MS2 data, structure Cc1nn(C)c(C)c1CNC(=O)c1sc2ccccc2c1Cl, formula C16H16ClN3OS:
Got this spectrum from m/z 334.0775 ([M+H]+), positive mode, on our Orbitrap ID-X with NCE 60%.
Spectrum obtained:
  56.0492 / 80
  111.0913 / 58 (C6H11N2+)
  123.0913 / 999 (C7H11N2+)
  194.9665 / 90 (C9H4ClOS+)
